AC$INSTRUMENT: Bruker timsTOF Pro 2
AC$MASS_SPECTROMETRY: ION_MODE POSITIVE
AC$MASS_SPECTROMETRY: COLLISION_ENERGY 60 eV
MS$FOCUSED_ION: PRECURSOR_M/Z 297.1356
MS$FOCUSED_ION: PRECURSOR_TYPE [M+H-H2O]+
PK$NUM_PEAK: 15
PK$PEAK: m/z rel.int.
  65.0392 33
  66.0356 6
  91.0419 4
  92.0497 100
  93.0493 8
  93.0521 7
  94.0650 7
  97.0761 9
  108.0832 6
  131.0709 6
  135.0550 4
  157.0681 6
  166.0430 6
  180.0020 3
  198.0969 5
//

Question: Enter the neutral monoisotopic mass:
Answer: 314.1379
Question: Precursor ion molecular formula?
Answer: C16H17N4O2+
Question: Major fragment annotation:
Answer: 135.0550 C7H7N2O+, 94.0650 C6H8N+, 92.0497 C6H6N+, 91.0419 C6H5N+, 66.0356 C4H4N+
Question: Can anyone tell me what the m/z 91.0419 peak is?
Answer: C6H5N+
Question: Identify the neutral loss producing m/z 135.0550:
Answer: C9H10N2O
Question: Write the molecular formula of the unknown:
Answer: C16H18N4O3
Question: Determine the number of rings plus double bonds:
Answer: 10
Question: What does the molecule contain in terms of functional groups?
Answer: amide, methoxy, pyridine
Question: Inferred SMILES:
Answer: COc1ncccc1C(=O)N(C)CC(=O)Nc1cccc(C)n1
